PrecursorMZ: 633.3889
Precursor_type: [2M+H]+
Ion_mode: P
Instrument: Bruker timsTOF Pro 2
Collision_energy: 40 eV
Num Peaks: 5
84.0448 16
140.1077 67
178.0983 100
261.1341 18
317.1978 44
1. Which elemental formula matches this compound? C17H24N4O2
2. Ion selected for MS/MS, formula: C34H49N8O4+
3. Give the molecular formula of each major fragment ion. 317.1978 C17H25N4O2+, 261.1341 C13H17N4O2+, 178.0983 C9H12N3O+, 140.1077 C8H14NO+, 84.0448 C4H6NO+
4. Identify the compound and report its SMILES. O=C(NCC=C)c1ccc(NC2CC(=O)N(C(C)(C)C)C2)nc1
